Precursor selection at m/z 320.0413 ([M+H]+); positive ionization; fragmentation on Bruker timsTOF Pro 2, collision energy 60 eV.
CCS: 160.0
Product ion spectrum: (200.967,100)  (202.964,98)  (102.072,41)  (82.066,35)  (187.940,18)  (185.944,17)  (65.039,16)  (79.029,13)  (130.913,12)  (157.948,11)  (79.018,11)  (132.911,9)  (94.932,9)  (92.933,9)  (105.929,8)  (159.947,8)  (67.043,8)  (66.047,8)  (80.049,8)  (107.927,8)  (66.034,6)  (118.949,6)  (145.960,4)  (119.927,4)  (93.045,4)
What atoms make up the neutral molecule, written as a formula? C11H15BrFN3O2. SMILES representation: CCc1n[nH]c(C(=O)N2CC(F)CC2CO)c1Br.
